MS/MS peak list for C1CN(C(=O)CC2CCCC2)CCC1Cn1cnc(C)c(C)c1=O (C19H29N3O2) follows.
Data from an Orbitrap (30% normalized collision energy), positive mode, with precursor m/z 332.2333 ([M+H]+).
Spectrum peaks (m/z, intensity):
332.2339  119 [C19H30N3O2+]
222.1602  524 [C12H20N3O+]
208.1696  66 [C13H22NO+]
202.1588  33
135.0437  21
111.0801  24 [C7H11O+]
98.0961  1000 [C6H12N+]
83.0851  114 [C6H11+]
